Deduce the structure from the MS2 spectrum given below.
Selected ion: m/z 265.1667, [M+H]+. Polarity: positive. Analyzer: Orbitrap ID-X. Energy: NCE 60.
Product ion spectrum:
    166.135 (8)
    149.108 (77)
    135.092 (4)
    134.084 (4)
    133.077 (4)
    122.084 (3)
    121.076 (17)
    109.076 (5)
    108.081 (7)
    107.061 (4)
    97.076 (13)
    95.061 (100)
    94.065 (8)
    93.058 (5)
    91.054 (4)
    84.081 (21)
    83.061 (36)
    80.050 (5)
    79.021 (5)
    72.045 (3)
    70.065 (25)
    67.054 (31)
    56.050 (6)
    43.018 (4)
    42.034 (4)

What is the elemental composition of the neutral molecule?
C13H20N4O2
Functional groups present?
amide, piperidine, pyrazole
Give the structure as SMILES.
CC(=O)NCC(=O)N1CCCCC1c1ccnn1C
State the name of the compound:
N-{2-[2-(1-methyl-1H-pyrazol-5-yl)piperidin-1-yl]-2-oxoethyl}acetamide
